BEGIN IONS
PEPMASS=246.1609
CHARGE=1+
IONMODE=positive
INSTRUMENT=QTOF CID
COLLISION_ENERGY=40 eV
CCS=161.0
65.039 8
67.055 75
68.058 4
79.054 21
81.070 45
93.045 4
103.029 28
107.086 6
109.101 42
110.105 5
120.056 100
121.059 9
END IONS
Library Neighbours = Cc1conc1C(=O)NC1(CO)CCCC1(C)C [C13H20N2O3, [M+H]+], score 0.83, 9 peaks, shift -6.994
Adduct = [M+H]+
Formula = C14H19N3O
Rdbe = 7
Name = rac-6-{[(1R,2R)-2-(2-hydroxyethyl)cyclohexyl]amino}pyridine-3-carbonitrile
Smiles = N#Cc1ccc(NC2CCCCC2CCO)nc1
